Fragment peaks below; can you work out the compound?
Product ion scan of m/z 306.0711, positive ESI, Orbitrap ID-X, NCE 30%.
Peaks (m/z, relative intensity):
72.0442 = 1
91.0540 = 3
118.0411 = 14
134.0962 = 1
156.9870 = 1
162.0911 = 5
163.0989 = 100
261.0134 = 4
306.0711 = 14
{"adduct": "[M+H]+", "precursor_ion": "C16H17ClNOS+", "formula": "C16H16ClNOS", "groups": "amide; thioether; benzene ring; aryl chloride", "smiles": "Clc1ccc(SCc2ccc(C(=O)NCC)cc2)cc1", "name": "4-{[(4-chlorophenyl)sulfanyl]methyl}-N-ethylbenzamide"}
